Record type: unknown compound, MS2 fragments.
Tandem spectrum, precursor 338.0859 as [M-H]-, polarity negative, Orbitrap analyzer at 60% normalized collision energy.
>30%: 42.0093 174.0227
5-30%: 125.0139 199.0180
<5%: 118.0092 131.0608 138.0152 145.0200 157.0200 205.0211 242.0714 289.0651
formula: C17H11F2N5O
smiles: Cc1ccc(-n2nnnc2-c2cnoc2-c2ccc(F)cc2F)cc1
